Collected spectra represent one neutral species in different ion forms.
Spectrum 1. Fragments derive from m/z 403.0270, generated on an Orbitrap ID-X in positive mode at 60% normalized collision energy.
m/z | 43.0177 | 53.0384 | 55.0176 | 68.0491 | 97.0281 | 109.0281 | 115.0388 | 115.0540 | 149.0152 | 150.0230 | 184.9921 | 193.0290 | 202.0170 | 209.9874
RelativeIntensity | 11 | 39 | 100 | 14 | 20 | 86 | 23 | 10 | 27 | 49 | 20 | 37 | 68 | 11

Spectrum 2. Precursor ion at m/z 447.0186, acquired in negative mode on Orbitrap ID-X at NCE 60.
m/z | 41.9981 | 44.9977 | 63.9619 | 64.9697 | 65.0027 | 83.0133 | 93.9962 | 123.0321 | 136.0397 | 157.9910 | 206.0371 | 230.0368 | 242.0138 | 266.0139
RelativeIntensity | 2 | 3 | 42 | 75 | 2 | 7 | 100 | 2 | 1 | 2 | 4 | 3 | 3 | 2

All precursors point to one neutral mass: 402.0197 from 403.0270 as [M+H]+, 402.0204 from 447.0186 as [M+HCOO]-.
Which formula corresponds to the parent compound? C16H16Cl2N2O4S
Top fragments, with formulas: from the [M+H]+ precursor, 202.0170 C7H8NO4S+, 150.0230 C9H7Cl+, 109.0281 C6H5O2+, 55.0176 C3H3O+, 53.0384 C4H5+
Molecular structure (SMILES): CNS(=O)(=O)c1cc(C(=O)N2CCc3c(Cl)cc(Cl)cc3C2)c(C)o1
Identified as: 4-(5,7-dichloro-1,2,3,4-tetrahydroisoquinoline-2-carbonyl)-N,5-dimethylfuran-2-sulfonamide
